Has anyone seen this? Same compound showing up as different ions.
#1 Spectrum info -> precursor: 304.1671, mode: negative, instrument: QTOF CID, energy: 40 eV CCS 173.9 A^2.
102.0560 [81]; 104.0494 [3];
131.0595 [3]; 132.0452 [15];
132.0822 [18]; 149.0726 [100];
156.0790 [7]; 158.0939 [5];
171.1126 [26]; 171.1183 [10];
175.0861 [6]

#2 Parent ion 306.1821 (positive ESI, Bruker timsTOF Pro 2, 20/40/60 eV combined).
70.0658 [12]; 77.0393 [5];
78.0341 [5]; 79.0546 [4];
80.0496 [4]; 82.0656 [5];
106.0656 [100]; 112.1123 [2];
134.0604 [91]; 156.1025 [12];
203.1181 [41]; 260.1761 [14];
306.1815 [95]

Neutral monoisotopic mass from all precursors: 305.1744 from 304.1671 as [M-H]-, 305.1748 from 306.1821 as [M+H]+.
Formula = C16H23N3O3
Fragments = from the [M-H]- precursor, 175.0861 C10H11N2O-, 171.1126 C8H15N2O2-, 149.0726 C8H9N2O-, 132.0452 C8H6NO-, 102.0560 C4H8NO2-
Smiles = CCN(CC(=O)O)C1CC(NC(=O)CCc2ccncc2)C1
Name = 2-[ethyl({3-[3-(pyridin-4-yl)propanamido]cyclobutyl})amino]acetic acid
